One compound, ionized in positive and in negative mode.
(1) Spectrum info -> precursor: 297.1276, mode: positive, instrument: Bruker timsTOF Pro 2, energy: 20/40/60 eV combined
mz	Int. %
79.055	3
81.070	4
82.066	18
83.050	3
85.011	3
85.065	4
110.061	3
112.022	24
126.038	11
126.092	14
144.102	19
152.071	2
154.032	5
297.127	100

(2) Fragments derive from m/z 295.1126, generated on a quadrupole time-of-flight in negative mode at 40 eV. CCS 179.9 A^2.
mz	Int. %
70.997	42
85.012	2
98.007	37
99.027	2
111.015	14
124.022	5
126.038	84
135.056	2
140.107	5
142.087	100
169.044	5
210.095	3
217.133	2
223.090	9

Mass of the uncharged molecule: 296.1203 from 297.1276 as [M+H]+; 296.1199 from 295.1126 as [M-H]-.
1. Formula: C14H20N2O3S
2. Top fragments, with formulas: from the [M+H]+ precursor, 144.102 C7H14NO2+, 126.092 C7H12NO+, 126.038 C6H8NS+, 112.022 C5H6NS+, 82.066 C5H8N+
3. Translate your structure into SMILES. Cc1ncsc1CCC(=O)N1CCC(CC(=O)O)CC1
